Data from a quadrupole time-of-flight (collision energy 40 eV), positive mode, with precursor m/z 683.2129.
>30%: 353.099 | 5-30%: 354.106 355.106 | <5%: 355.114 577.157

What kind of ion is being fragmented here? [2M+Na]+
What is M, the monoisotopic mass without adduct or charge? 330.1117
Formula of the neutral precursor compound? C19H14N4O2
